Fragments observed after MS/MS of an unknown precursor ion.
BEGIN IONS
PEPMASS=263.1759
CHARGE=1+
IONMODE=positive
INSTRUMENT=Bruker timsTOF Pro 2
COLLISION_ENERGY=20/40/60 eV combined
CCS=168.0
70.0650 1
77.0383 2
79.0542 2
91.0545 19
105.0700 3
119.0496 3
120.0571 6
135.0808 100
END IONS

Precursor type [M+H]+; M(neutral) = 263.1759 - 1.0073 = 262.1686 Da.
The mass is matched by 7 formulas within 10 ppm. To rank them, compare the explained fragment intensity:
C15H22N2O2 +1.9 ppm, 100%
C10H23ClN6 +5.2 ppm, 82%
C8H19FN8O +7.8 ppm, 81%
C8H22N8S -0.7 ppm, 2%
C15H22N2O2 was retained as the molecular formula: +1.9 ppm, RDBE 6, best fragment agreement.
Fragments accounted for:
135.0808 C9H11O+, loss of C6H12N2O
120.0571 C8H8O+, loss of C7H15N2O
119.0496 C8H7O+, loss of C7H16N2O
91.0545 C7H7+, loss of C8H16N2O2; benzyl/tropylium
Structural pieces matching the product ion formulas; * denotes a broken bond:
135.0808 *Cc1ccc(OC)c(C)c1
120.0571 *c1ccc(OC)c(C)c1
119.0496 *c1ccc(OC)c(C)c1
91.0545 *c1ccc(*)c(C)c1
Match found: C15H22N2O2 / COc1ccc(CN(C)C(=O)C2CCCN2)cc1C
